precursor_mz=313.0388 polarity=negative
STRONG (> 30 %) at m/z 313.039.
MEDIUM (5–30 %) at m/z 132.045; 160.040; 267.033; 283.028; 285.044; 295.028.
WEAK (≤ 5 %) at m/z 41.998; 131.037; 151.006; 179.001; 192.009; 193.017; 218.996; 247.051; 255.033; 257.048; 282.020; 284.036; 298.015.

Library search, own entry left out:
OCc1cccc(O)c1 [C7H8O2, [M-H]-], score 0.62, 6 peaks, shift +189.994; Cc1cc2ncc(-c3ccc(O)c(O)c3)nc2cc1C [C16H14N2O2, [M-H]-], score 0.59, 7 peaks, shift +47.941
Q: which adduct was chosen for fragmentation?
[M-H]-
State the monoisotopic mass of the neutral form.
314.0458
Assigned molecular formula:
C16H11ClN2O3
Major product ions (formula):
285.044 C15H10ClN2O2-, 283.028 C15H8ClN2O2-, 267.033 C15H8ClN2O-
Report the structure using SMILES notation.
O=c1[nH]c(Cc2cccc3c2OCO3)nc2cc(Cl)ccc12
Instrument:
Orbitrap ID-X
CE:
stepped or merged NCE 20/45/60
